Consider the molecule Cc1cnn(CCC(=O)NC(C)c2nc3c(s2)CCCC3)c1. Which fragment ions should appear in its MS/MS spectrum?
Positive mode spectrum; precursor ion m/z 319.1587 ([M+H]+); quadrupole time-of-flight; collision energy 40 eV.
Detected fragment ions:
30-100% | 166.0693 [C9H12NS+]
5-30% | 83.0604 [C4H7N2+] 168.0661
0-5% | 138.0377 [C7H8NS+] 137.0713 [C7H9N2O+] 79.0544 113.0419
CCS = 173.4
